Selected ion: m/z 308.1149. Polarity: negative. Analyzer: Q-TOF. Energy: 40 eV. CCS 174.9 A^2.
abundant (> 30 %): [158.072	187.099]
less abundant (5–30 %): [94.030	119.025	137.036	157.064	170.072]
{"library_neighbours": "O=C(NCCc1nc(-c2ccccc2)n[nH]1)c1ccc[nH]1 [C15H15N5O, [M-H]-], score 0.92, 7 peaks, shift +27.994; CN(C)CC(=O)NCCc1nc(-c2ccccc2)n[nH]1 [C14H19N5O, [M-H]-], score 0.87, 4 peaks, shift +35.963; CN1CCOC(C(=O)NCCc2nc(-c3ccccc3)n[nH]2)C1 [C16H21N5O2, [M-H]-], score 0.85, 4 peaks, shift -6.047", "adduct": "[M-H]-", "candidate_formulas": "C16H15N5O2 (-1.3 ppm), C11H18F3N5S (-4.3 ppm), C13H16FN5O3 (-5.0 ppm), C16H20FNO2S (+7.4 ppm); 28 CHNOPSFCl formulas within 10 ppm", "formula": "C16H15N5O2", "smiles": "O=C(NCCc1nc(-c2ccccc2)n[nH]1)c1ncccc1O", "name": "3-hydroxy-N-[2-(3-phenyl-1H-1,2,4-triazol-5-yl)ethyl]pyridine-2-carboxamide"}
